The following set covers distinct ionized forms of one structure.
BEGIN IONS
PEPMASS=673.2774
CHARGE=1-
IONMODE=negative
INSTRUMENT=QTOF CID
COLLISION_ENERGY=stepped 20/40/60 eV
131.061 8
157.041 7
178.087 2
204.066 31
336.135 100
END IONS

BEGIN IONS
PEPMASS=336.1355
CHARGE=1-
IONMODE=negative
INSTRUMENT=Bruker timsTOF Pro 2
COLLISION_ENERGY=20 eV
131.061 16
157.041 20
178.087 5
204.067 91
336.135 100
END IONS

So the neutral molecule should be 337.1423 from 673.2774 as [2M-H]-, 337.1428 from 336.1355 as [M-H]-.
{"formula": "C19H19N3O3", "fragments": "from the [2M-H]- precursor, 336.135 C19H18N3O3-, 204.066 C11H10NO3-, 157.041 C9H5N2O-, 131.061 C8H7N2-", "smiles": "C(=O)(Cc1n[nH]c2ccccc12)Nc1ccc(CC(C)C(=O)O)cc1"}
